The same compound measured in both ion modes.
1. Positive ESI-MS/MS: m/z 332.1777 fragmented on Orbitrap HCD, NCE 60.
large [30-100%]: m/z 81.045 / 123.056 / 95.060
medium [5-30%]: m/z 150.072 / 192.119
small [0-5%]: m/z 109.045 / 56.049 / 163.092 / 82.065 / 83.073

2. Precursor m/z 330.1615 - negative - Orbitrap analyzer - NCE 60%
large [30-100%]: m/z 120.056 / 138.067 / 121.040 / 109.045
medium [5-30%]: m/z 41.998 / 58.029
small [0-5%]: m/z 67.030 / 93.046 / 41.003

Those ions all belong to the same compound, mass 331.1704 from 332.1777 as [M+H]+, 331.1688 from 330.1615 as [M-H]-.
1. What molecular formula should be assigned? C18H22FN3O2
2. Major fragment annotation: from the [M-H]- precursor, 138.067 C6H8N3O-; 121.040 C6H5N2O-; 120.056 C6H6N3-; 109.045 C7H6F-; 41.998 CNO-
3. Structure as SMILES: O=C(CCc1cnc[nH]1)N1CCC(O)(Cc2ccccc2F)CC1
